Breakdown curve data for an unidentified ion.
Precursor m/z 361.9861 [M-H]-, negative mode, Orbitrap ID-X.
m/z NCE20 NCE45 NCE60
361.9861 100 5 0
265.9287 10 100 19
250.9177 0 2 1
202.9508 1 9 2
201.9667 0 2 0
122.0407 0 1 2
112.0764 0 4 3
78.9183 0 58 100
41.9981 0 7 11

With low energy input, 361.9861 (C13H14BrFNO3S-) is the prominent product ion; with high energy input, 78.9183 (Br-) is.
- Assigned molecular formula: C13H15BrFNO3S
- Which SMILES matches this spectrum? Cc1cc(S(=O)(=O)NC(=O)C2CC2(C)C)cc(Br)c1F
